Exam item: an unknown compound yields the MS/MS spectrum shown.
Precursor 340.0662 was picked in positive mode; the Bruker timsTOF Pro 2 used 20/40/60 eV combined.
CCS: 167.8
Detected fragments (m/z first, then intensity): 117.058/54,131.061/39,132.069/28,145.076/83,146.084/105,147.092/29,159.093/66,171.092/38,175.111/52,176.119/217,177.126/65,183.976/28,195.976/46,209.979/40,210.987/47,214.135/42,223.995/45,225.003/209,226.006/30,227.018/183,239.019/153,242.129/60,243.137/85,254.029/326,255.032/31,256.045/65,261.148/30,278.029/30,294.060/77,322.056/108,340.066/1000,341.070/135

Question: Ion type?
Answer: [M+H]+
Question: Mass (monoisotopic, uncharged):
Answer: 339.0582
Question: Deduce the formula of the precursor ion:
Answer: C14H19BrN3O2+
Question: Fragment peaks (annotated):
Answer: 254.029 C10H13BrN3+, 225.003 C9H10BrN2+, 176.119 C10H14N3+
Question: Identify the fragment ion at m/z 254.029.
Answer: C10H13BrN3+
Question: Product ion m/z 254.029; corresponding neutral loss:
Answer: C4H6O2
Question: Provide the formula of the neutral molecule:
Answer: C14H18BrN3O2
Question: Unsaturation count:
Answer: 7
Question: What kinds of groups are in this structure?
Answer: amide; alcohol; aniline nitrogen; pyridine; aryl bromide
Question: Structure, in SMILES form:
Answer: C=CC(O)C(=O)N1CCc2c(Br)cnc(N(C)C)c2C1
